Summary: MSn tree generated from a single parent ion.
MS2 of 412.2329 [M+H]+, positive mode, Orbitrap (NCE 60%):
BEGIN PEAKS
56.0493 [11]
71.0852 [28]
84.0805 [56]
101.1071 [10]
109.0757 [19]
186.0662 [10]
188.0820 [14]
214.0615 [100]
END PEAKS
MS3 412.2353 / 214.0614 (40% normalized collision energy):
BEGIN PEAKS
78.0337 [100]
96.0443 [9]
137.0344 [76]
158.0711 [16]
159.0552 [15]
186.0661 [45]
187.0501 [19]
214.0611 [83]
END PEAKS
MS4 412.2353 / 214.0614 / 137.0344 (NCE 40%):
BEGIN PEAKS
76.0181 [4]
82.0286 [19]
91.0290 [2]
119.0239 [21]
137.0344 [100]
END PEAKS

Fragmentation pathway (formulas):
C22H30N5O3+, minus C11H22N2O gives C11H8N3O2+, minus C5H3N gives C6H5N2O2+
formula	C22H29N5O3
smiles	N(C(=O)Nc1ccc(Oc2cccnc2)nc1)C1CCN(C(=O)C(CC)CC)CC1
